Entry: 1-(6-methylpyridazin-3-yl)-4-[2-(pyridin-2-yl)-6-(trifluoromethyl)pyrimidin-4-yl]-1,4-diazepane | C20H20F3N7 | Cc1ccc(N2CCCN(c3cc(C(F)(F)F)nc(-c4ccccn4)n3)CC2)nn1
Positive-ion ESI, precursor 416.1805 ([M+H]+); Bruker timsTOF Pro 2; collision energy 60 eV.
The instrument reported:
Strong: 122.0719 [C6H8N3+], 148.0879 [C8H10N3+], 150.1033 [C8H12N3+], 176.1185 [C10H14N3+], 224.0438 [C10H5F3N3+], 253.0702 [C11H8F3N4+]
Medium: 95.0611 [C5H7N2+], 109.0771, 110.0722 [C5H8N3+], 199.0479 [C9H6F3N2+], 279.0860 [C13H10F3N4+], 281.1033 [C13H12F3N4+]
Collision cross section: 186.5
